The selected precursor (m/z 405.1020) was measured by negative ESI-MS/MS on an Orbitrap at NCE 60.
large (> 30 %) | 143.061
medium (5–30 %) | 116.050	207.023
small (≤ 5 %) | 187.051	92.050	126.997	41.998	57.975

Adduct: [M-H]-
Neutral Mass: 406.1100
Precursor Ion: C21H17N4O3S-
Formula: C21H18N4O3S
Smiles: c1cccc(-n2cc(S(=O)(=O)Nc3ccc(OCc4ccncc4)cc3)cn2)c1
